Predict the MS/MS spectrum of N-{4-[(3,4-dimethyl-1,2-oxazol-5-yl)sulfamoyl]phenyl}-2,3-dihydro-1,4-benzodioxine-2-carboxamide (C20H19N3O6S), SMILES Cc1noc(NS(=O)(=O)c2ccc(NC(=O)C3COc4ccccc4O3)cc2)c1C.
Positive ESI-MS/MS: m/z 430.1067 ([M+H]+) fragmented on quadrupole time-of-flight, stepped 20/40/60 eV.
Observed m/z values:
strong (>30%): 430.1079 [C20H20N3O6S+]
medium (5-30%): 113.0710 [C5H9N2O+] 135.0445 [C8H7O2+] 146.0605 [C9H8NO+] 163.0394 [C9H7O3+] 196.0764 [C13H10NO+] 226.0868 [C14H12NO2+] 318.0433 [C15H12NO5S+]
Ion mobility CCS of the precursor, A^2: 192.8
